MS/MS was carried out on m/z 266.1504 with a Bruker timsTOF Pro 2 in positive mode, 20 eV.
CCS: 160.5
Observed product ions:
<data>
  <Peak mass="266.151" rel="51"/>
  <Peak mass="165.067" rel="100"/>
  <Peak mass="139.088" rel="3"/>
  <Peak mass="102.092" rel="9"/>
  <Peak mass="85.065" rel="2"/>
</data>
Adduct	[M+H]+
Candidate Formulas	C13H19N3O3 (+1.8 ppm), C10H20FN3O4 (-2.5 ppm), C7H20N7O2P (+5.7 ppm), C13H19F4N (-8.4 ppm); 10 CHNOPSFCl formulas within 10 ppm
Formula	C13H19N3O3
Smiles	COc1ccc(NC(=O)NCC2CCCO2)c(C)n1
